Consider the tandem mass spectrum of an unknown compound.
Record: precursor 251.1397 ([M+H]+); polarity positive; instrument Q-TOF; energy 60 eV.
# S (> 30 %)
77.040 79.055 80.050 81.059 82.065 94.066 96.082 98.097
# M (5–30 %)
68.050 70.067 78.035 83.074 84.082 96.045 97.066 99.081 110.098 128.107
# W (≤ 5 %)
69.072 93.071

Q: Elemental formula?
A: C13H18N2O3
Q: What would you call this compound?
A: rac-1-[(2R,3R)-3-hydroxy-2-methylpiperidin-1-yl]-2-(pyridin-3-yloxy)ethan-1-one
Q: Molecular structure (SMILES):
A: CC1C(O)CCCN1C(=O)COc1cccnc1
